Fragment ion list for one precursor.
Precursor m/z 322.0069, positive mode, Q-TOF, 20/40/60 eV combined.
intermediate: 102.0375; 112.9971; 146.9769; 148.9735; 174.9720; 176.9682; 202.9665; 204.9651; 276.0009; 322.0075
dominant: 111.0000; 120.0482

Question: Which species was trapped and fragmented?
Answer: [M+H]+
Question: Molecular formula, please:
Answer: C12H13Cl2NO3S
Question: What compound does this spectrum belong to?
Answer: 2-(3,4-dichlorophenyl)-2-(1-oxo-1lambda4-thiomorpholin-4-yl)acetic acid
Question: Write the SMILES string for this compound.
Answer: O=C(O)C(c1ccc(Cl)c(Cl)c1)N1CCS(=O)CC1
